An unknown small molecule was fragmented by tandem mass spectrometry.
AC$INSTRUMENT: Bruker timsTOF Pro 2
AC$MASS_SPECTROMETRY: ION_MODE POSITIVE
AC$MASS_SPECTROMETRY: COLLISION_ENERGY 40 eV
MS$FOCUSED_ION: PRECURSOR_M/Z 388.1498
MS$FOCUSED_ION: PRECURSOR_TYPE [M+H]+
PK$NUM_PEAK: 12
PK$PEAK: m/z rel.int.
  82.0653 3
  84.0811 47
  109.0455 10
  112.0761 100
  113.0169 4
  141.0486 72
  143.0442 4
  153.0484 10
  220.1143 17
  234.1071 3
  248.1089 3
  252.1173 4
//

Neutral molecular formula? C20H22FN3O2S. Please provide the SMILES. O=C(Nc1nc(C2CC2)cs1)C1CCCN(C(=O)Cc2ccc(F)cc2)C1.
